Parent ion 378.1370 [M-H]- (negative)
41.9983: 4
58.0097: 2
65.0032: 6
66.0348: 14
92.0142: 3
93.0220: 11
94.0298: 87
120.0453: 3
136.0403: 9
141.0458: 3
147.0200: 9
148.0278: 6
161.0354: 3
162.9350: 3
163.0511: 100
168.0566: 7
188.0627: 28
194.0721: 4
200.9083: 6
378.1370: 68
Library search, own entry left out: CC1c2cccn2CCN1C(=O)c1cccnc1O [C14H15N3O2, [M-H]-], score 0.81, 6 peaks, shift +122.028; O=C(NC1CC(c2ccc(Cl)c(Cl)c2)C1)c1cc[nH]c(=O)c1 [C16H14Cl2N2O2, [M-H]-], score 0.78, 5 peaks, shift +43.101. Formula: C20H18FN5O2. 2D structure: O=C(c1cncc(O)c1)N1CCN(c2ncnc(-c3ccccc3)c2F)CC1. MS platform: Orbitrap ID-X, MSn scans merged into one pseudo-MS2. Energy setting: merged NCE 20/40/60.
